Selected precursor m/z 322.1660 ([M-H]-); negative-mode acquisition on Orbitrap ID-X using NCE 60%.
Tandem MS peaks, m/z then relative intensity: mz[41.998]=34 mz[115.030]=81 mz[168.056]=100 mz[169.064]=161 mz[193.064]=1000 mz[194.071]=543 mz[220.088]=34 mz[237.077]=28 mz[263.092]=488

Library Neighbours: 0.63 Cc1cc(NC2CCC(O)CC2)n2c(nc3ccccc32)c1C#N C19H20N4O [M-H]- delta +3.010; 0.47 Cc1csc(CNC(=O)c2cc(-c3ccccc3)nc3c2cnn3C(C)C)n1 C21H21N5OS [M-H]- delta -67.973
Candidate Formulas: C17H25NO5 (0.0 ppm), C13H21F4N5 (-0.1 ppm), C18H21N5O (-4.1 ppm), C10H22FN7O4 (+4.8 ppm); 12 CHNOPSFCl formulas within 5 ppm
Formula: C18H21N5O
Diagnostic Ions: 41.998 = cyanate
Groups: amide, tertiary amine, benzene ring, pyridine, imidazole
Smiles: CC(CN(C)C)NC(=O)c1cccc2[nH]c(-c3ccncc3)nc12
